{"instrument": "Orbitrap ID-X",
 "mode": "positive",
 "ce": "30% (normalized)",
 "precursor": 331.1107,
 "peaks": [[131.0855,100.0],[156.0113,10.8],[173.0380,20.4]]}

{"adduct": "[M+H]+", "candidate_formulas": "C17H18N2O3S (-1.2 ppm), C13H22F3O2PS (+1.2 ppm), C11H24Cl2N4OS (-4.1 ppm); 37 CHNOPSFCl formulas within 5 ppm", "formula": "C17H18N2O3S", "fragments": "173.0380 C6H9N2O2S+; 156.0113 C6H6NO2S+; 131.0855 C10H11+", "smiles": "Cc1nc(CNC(=O)C2CCCc3ccccc32)sc1C(=O)O"}
